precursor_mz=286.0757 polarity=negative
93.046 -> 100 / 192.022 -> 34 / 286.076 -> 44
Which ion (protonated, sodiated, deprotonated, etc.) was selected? [M-H]-. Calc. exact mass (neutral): 287.0825. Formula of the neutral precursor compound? C15H14ClN3O. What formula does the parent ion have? C15H13ClN3O-. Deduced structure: c1ccc2c(c1Cl)CCN(C(=O)Nc1cccnc1)C2. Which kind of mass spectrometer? Bruker timsTOF Pro 2. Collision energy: 20 eV. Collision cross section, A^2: 168.3.
